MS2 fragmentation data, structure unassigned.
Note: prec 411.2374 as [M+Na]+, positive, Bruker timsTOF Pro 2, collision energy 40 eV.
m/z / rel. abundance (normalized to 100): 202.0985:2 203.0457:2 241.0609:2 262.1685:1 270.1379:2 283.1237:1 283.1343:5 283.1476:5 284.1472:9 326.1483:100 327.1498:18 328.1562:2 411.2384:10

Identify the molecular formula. C21H32N4O3
Putative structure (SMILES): COc1cc(CNC(=O)N2CCC(C)C2)ccc1CNC(=O)N1CCC(C)C1
